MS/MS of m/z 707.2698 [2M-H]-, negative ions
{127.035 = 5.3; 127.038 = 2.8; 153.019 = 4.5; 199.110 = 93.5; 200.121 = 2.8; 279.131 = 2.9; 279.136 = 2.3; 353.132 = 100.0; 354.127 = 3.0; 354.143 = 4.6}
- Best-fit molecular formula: C17H20F2N2O4
- Library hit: 3-{4-[2-(3,4-difluorophenyl)acetyl]piperazin-1-yl}oxolane-3-carboxylic acid
- Structural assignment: c1(F)ccc(CC(=O)N2CCN(C3(C(=O)O)CCOC3)CC2)cc1F
- Instrument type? Bruker timsTOF Pro 2
- Which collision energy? 40 eV
- Collision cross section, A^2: 253.2
